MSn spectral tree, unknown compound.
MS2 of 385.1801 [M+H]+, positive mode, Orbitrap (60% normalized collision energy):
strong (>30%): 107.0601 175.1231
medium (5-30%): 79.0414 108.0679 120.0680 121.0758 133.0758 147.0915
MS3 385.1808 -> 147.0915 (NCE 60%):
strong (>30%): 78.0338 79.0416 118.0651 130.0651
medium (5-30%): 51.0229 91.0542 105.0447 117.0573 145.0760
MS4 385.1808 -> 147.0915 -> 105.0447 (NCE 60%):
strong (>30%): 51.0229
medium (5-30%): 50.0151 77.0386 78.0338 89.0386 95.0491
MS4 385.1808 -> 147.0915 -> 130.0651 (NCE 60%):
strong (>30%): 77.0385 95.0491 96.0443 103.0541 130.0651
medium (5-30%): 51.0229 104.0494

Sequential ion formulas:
C19H25N6OS+ -(C10H14N4OS)-> C9H11N2+ -(C3H6)-> C6H5N2+
C19H25N6OS+ -(C10H14N4OS)-> C9H11N2+ -(H3N)-> C9H8N+
- Which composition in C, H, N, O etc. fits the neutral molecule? C19H24N6OS
- Proposed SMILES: CCc1cc(=O)n2nc(N(C)CC3CCN(c4ccncc4)CC3)sc2n1
